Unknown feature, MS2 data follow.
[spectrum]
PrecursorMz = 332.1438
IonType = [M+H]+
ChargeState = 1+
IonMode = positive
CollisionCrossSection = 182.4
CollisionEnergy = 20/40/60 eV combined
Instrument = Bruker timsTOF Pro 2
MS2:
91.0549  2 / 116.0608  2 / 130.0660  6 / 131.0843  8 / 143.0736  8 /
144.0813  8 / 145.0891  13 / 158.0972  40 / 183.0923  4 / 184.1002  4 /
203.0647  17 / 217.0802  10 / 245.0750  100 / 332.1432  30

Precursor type [M+H]+; M(neutral) = 332.1438 - 1.0073 = 331.1365 Da.
Of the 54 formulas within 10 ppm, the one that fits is C17H21N3O2S (+3.2 ppm, RDBE 9).
Diagnostic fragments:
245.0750 C13H13N2OS+, loss of morpholine (C4H9NO)
217.0802 C12H13N2S+, loss of C5H9NO2
203.0647 C11H11N2S+, loss of C6H11NO2
So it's Cc1cc(C)cc(-n2ccnc2SCC(=O)N2CCOCC2)c1, which fits C17H21N3O2S.
